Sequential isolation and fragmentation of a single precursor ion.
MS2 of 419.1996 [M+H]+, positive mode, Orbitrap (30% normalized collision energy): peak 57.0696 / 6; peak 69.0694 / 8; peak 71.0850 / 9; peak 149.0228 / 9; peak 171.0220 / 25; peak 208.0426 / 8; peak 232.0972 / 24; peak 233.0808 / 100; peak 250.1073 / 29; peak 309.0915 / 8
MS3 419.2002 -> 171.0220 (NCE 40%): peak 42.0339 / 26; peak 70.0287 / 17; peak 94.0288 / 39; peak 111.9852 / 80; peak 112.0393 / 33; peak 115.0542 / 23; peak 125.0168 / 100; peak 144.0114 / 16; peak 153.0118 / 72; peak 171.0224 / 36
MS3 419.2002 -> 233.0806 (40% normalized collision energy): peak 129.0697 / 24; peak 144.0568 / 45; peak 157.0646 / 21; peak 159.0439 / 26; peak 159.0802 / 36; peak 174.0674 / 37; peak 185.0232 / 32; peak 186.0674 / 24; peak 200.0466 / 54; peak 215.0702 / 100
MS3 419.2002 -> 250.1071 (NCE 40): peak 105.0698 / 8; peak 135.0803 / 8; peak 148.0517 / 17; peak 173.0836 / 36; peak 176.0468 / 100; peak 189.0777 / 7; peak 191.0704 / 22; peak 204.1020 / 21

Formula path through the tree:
C22H31N2O4S+ -(C16H24O2)-> C6H7N2O2S+
C22H31N2O4S+ -(C9H18N2S)-> C13H13O4+
C22H31N2O4S+ -(C9H15NS)-> C13H16NO4+
Anyone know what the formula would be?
C22H30N2O4S
Give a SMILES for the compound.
COc1ccc(OC)c(C2NC(=S)NC(C)=C2C(=O)OC2CCC(C)C(C)C2)c1
Compound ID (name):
3,4-dimethylcyclohexyl 4-(2,5-dimethoxyphenyl)-6-methyl-2-thioxo-1,2,3,4-tetrahydropyrimidine-5-carboxylate
